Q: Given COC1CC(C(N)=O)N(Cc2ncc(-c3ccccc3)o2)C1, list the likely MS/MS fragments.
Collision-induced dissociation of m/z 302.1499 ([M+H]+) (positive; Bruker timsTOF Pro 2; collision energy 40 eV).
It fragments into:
Product m/z: 158.0612,105.0349,103.0553,100.0767,77.0401
int: 48,4,100,16,3
CCS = 171.9
